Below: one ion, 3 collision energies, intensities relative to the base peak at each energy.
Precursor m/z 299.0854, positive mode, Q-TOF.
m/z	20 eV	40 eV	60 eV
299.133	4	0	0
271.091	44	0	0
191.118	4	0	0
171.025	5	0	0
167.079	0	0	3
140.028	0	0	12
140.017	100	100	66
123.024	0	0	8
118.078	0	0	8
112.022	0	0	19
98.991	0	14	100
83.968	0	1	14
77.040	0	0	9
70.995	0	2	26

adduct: [M+H-NH3]+
formula: C16H17N3O2S
smiles: s1c(C)nc(C(=O)N2Cc3ccccc3CC2C(N)=O)c1C
